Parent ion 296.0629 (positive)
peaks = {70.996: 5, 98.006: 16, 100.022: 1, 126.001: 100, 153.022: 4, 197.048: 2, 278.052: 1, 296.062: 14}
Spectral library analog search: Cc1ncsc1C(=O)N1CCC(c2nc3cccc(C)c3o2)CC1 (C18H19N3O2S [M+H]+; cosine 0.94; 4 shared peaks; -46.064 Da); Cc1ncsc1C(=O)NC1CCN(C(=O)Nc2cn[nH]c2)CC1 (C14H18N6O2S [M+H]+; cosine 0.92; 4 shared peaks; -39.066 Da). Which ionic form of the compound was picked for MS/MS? [M+H]+. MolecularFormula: C13H14ClN3OS. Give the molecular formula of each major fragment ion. 153.022 C7H6ClN2+, 126.001 C5H4NOS+, 98.006 C4H4NS+. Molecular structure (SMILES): CCNc1ccc(Cl)cc1NC(=O)c1scnc1C. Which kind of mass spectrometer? Bruker timsTOF Pro 2. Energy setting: stepped 20/40/60 eV. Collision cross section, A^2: 166.1.
